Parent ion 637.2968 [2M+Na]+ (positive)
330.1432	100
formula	C15H21N3O4
precursor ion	C30H42N6NaO8+
fragments	330.1432 C15H21N3NaO4+
instrument	Bruker timsTOF Pro 2
collision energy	stepped 20/40/60 eV
ccs	242.4
